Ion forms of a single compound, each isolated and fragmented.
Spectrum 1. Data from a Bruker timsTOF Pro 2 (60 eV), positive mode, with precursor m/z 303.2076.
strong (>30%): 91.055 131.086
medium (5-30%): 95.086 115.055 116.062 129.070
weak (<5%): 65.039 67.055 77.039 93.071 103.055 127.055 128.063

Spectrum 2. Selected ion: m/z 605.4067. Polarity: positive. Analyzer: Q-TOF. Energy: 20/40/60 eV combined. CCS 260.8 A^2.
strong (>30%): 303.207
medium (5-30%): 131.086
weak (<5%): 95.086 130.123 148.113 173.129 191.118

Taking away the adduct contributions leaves 302.2003 from 303.2076 as [M+H]+; 302.1997 from 605.4067 as [2M+H]+.
Formula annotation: C18H26N2O2. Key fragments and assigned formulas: from the [2M+H]+ precursor, 303.207 C18H27N2O2+; 131.086 C10H11+; 95.086 C7H11+. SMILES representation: O=C(NC1CCC(CO)CC1)NC1CCc2ccccc2C1.
